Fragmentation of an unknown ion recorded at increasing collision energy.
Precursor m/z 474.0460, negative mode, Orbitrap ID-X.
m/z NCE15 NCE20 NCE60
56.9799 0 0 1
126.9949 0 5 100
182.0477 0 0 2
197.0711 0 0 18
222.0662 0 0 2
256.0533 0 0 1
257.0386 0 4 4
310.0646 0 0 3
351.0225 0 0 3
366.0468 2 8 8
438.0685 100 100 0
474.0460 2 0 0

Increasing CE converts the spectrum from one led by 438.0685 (C22H17ClN3O3S-) to one led by 126.9949 (C6H4ClO-).
The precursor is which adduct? [M+Cl]-. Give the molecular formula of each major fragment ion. 438.0685 C22H17ClN3O3S-; 126.9949 C6H4ClO-. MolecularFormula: C22H18ClN3O3S. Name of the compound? 2-(3-chlorophenoxy)-N-(6-methyl-5-oxo-5,6-dihydropyrido[2,3-b][1,5]benzothiazepin-9-yl)propanamide. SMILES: c1cc2c(cc1NC(=O)C(C)Oc1cccc(Cl)c1)Sc1ncccc1C(=O)N2C.
